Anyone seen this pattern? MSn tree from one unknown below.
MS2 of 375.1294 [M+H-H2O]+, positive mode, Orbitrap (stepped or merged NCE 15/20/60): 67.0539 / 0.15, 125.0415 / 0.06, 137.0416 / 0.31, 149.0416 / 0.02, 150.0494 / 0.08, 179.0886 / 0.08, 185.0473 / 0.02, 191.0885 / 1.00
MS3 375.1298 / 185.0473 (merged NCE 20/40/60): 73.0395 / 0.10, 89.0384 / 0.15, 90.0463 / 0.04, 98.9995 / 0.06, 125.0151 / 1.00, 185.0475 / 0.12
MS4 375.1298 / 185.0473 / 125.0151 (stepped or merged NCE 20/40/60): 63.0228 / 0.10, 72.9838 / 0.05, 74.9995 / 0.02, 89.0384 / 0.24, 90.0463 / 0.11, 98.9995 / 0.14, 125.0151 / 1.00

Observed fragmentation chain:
C20H24ClN2OS+, minus C12H14S gives C8H10ClN2O+, minus CH4N2O gives C7H6Cl+
1. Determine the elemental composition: C20H25ClN2O2S
2. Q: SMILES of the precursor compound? CC(O)c1ccc(C2(CNC(=O)NCc3ccc(Cl)cc3)CCCC2)s1
